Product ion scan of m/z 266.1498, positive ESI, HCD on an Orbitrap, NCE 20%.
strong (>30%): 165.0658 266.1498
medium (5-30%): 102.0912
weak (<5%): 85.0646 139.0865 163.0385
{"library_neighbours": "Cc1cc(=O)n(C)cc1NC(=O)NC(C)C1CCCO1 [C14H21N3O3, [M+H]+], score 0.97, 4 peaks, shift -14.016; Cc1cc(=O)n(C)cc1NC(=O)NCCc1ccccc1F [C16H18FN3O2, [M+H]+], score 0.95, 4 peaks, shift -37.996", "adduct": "[M+H]+", "candidate_formulas": "C11H21F2N3S (+0.4 ppm), C13H19N3O3 (-0.4 ppm), C8H20ClN7O (+2.8 ppm), C7H20N7O2P (+3.4 ppm); 5 CHNOPSFCl formulas within 5 ppm", "formula": "C13H19N3O3", "precursor_ion": "C13H20N3O3+", "fragments": "165.0658 C8H9N2O2+; 102.0912 C5H12NO+; 85.0646 C5H9O+", "smiles": "COc1ccc(NC(=O)NCC2CCCO2)c(C)n1"}
